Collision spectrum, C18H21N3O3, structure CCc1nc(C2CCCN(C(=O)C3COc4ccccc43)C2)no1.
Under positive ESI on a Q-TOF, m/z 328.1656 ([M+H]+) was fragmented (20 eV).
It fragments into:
strong (>30%): 182.130 [C9H16N3O+] 328.166 [C18H22N3O3+]
medium (5-30%): 119.050 [C8H7O+] 126.104 [C6H12N3+] 272.140 [C15H18N3O2+]
weak (<5%): 254.129 [C15H16N3O+]
